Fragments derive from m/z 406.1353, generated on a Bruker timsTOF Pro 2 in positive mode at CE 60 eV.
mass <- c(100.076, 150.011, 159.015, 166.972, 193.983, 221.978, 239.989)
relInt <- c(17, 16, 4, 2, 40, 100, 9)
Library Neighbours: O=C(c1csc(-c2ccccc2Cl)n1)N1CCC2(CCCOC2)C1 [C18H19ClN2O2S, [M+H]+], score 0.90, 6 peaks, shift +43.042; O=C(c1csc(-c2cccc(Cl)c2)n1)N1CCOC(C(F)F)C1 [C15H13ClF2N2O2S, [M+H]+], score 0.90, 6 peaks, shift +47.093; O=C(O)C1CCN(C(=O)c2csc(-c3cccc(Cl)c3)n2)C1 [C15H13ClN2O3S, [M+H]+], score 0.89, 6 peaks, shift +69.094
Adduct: [M+H]+
Neutral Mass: 405.1278
Candidate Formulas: C20H24ClN3O2S (+0.6 ppm), C17H22ClF6NO (-3.4 ppm), C11H22F6N3O4P (+6.9 ppm), C10H19F4N9O2S (-9.5 ppm); 150 CHNOPSFCl formulas within 10 ppm
Formula: C20H24ClN3O2S
Precursor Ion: C20H25ClN3O2S+
Fragments: 221.978 C10H5ClNOS+, 193.983 C9H5ClNS+, 100.076 C5H10NO+
Smiles: c1cc(Cl)ccc1-c1nc(C(=O)N2CCCC(CN3CCOCC3)C2)cs1
